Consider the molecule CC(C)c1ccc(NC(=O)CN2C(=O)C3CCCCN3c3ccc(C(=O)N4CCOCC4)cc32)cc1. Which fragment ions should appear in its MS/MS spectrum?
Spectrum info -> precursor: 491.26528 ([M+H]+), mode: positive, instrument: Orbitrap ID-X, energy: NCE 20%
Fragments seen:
269.09201   4; 300.17065   52; 312.17129   4; 356.15979   100; 404.19662   60; 491.26361   8
